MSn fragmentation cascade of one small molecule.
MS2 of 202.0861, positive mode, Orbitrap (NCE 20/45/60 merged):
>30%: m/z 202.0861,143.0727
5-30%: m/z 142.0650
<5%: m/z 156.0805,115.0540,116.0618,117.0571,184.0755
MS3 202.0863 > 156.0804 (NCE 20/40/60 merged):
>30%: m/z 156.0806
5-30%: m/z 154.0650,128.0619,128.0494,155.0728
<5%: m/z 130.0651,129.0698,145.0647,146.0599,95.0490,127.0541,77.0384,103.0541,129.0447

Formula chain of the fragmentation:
C12H12NO2+ -(CH2O2)-> C11H10N+
adduct: [M+H]+
formula: C12H11NO2
smiles: O=C(O)CCc1cnc2ccccc2c1
name: 3-(QUINOLIN-3-YL)PROPANOIC ACID
